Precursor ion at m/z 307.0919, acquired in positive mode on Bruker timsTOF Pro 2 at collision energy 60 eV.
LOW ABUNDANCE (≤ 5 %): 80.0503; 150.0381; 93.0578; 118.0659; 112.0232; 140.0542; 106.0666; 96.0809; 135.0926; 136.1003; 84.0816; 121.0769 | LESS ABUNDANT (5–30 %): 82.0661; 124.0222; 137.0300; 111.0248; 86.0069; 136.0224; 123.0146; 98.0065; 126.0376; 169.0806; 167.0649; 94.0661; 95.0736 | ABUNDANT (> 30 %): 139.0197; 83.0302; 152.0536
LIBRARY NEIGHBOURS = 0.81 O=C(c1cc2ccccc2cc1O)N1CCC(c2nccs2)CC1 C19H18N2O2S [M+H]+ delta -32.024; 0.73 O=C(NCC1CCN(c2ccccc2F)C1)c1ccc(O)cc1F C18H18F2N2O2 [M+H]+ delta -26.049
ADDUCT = [M+H]+
FORMULA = C15H15FN2O2S
PRECURSOR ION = C15H16FN2O2S+
FRAGMENTS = 139.0197 C7H4FO2+, 83.0302 C5H4F+, 82.0661 C5H8N+
RDBE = 9
SMILES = c1ccc(F)c(C(=O)N2CCC(c3nccs3)CC2)c1O
